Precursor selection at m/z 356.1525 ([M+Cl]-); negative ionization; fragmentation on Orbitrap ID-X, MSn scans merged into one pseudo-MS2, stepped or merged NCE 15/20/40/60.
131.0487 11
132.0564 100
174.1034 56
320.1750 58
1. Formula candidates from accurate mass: C15H23F4N3 (+0.9 ppm), C12H24F5N3O (-2.7 ppm), C20H23N3O (-3.2 ppm); 9 CHNOPSFCl formulas within 5 ppm
2. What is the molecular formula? C20H23N3O
3. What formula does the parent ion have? C20H23ClN3O-
4. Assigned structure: C=CCc1cccc(CNc2nc3ccccc3n2CCC)c1O
